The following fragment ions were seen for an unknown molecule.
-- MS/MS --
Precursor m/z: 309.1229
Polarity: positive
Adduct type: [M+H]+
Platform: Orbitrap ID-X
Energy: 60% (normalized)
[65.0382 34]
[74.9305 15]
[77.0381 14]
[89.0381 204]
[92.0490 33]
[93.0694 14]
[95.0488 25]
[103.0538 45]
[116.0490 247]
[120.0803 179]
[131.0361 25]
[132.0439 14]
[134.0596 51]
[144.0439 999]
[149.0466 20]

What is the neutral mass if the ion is [M+H]+? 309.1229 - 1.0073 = 308.1156 Da.
We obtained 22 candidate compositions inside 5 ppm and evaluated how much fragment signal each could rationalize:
C13H17ClN6O +1.3 ppm, 98%
C18H16N2O3 -1.5 ppm, 99%
C12H17N6O2P +1.8 ppm, 99%
C11H13FN8O2 +3.5 ppm, 99%
C11H16N8OS -3.7 ppm, 98%
Candidate C18H16N2O3 preferred (-1.5 ppm, RDBE 12); candidates such as C12H17N6O2P achieve the same coverage only with more heteroatom kinds.
Taking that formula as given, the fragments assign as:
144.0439 C9H6NO+, loss of C9H11NO2
134.0596 C8H8NO+, loss of C10H9NO2
120.0803 C8H10N+, loss of C10H7NO3; phenylalanine immonium
116.0490 C8H6N+, loss of C10H11NO3
103.0538 C8H7+, loss of C10H10N2O3
89.0381 C7H5+, loss of C11H12N2O3
Putative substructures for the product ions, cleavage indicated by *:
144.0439 *C(=O)c1cc2ccccc2[nH]1
120.0803 *NC(*)Cc1ccccc1
116.0490 *c1cc2ccccc2[nH]1
103.0538 *C(*)Cc1ccccc1
The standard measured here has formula C18H16N2O3 and structure O=C(NC(Cc1ccccc1)C(=O)O)c1cc2ccccc2[nH]1.
